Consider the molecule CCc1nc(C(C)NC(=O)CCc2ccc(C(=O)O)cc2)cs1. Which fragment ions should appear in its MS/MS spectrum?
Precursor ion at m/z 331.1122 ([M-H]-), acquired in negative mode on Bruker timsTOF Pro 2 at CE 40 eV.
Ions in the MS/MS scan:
148.077; 100 <C9H10NO->
138.038; 98 <C7H8NS->
121.077; 44
141.026; 36
112.023; 23 <C5H6NS->
131.050; 22 <C9H7O->
253.135; 17
272.098; 16 <C15H16N2OS->
165.038; 15
198.092; 14
82.996; 14 <C4H3S->
155.065; 12 <C7H11N2S->
139.034; 12 <C6H7N2S->
215.119; 10
140.042; 9 <C6H8N2S->
210.130; 9
